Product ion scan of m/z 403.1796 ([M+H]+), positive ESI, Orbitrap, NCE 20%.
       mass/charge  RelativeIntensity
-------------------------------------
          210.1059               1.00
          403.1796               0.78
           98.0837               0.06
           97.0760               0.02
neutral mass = 402.1726
formula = C20H26N4O3S
fragments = 210.1059 C10H16N3S+; 98.0837 C5H10N2+
smiles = CCOC(=O)c1ccccc1NC(=O)CN1CCN(Cc2csc(C)n2)CC1
